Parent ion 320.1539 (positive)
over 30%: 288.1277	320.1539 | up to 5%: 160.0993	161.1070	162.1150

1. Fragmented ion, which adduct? [M+H]+
2. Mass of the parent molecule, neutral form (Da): 319.1467
3. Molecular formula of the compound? C15H21N5OS
4. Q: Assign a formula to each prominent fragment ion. 288.1277 C14H18N5S+
5. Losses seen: CH4O (methanol) to 288.1277
6. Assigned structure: C(Nc1nc(C(C)OC)ns1)c1ccnc(N2CCCC2)c1
7. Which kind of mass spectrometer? Orbitrap ID-X
8. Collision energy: 20% (normalized)
